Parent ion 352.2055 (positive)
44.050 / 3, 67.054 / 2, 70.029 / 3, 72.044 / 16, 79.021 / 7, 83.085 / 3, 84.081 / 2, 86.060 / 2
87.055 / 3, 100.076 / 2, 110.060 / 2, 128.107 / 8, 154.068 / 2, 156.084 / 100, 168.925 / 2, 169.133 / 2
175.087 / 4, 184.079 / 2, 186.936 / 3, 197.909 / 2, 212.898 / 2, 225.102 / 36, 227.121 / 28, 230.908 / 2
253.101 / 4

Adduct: [M+H]+
Formula: C18H29N3O2S
Fragments: 253.101 C12H17N2O2S+; 227.121 C11H19N2OS+; 156.084 C8H14NS+; 128.107 C7H14NO+; 72.044 C3H6NO+
Rdbe: 6
Groups: urea; morpholine; thiazole
Smiles: CC(C)(C)c1csc(C2CN(C(=O)NC3CCCCC3)CCO2)n1
Instrument: Orbitrap ID-X
Collision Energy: 45% (normalized)
